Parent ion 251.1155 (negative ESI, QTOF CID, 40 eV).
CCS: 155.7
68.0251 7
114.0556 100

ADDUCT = [M-H]-
FORMULA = C11H16N4O3
FRAGMENTS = 114.0556 C5H8NO2-; 68.0251 C2H2N3-
SMILES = n1cnn(CCCC(=O)N2CCCC2C(=O)O)c1
